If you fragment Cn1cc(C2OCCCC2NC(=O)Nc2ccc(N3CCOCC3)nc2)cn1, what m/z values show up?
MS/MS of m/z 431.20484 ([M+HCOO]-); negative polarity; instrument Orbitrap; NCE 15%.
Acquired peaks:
44.99771 12
178.09795 31
385.19888 100
431.20502 2
